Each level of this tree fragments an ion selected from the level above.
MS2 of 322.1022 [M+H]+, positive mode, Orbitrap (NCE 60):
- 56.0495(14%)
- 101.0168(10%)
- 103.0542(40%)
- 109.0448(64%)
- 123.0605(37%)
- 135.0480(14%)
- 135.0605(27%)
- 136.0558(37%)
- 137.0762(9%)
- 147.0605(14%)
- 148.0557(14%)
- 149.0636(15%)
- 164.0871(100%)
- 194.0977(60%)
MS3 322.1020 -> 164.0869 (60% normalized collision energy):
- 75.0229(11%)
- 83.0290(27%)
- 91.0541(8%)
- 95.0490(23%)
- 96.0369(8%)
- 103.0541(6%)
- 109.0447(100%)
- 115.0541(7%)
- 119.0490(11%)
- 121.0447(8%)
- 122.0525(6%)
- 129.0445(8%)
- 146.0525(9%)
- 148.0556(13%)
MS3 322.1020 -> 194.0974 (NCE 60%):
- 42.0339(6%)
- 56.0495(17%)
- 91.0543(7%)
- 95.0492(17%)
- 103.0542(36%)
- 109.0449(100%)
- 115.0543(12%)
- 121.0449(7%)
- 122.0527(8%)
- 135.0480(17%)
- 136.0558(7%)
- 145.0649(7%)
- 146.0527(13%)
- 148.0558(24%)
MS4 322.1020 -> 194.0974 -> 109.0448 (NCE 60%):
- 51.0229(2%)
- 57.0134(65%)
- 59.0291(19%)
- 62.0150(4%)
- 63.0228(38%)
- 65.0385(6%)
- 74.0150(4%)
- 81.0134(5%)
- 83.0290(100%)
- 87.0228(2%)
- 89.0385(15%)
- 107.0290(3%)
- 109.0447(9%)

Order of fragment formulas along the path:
C15H17FN3O2S+ -(C5H6N2O2S)-> C10H11FN+
C15H17FN3O2S+ -(C4H4N2OS)-> C11H13FNO+ -(C4H7NO)-> C7H6F+
formula: C15H16FN3O2S
name: 2-[2-(3-fluorophenyl)morpholin-4-yl]-N-(1,3-thiazol-2-yl)acetamide
smiles: O=C(CN1CCOC(c2cccc(F)c2)C1)Nc1nccs1
